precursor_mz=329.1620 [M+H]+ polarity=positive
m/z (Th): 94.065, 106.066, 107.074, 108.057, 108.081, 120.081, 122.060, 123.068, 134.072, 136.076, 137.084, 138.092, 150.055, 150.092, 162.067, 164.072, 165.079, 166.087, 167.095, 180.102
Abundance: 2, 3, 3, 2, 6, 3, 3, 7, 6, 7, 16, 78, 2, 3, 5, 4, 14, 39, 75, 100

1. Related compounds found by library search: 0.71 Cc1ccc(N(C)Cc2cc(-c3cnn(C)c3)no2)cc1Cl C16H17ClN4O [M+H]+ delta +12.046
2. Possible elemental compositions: C17H20N4O3 (+3.6 ppm), C13H25FO8 (+4.2 ppm), C12H29ClN4S2 (+7.6 ppm); 42 CHNOPSFCl formulas within 10 ppm
3. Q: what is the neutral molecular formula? C17H20N4O3
4. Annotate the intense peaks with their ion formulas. 180.102 C10H14NO2+, 166.087 C9H12NO2+, 138.092 C8H12NO+, 136.076 C8H10NO+, 108.081 C7H10N+
5. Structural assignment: COc1cc(OC)cc(N(C)Cc2cc(-c3cnn(C)c3)no2)c1
6. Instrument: Bruker timsTOF Pro 2
7. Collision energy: 40 eV
8. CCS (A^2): 185.1
